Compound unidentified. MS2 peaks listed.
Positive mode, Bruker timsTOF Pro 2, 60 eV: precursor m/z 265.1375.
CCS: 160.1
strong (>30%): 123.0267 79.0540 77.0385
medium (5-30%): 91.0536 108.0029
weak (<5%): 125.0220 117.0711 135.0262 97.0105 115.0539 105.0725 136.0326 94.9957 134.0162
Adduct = [M+H]+
Fragments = 123.0267 C7H7S+; 108.0029 C6H4S+; 91.0536 C7H7+; 79.0540 C6H7+; 77.0385 C6H5+
Formula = C14H20N2OS
Rdbe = 6
Groups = urea, thioether, benzene ring
Smiles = Cc1ccc(SCCNC(=O)NCC2CC2)cc1
